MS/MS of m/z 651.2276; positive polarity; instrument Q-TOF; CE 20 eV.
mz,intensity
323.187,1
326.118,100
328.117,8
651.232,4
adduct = [2M+H]+
formula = C14H19N3O4S
precursor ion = C28H39N6O8S2+
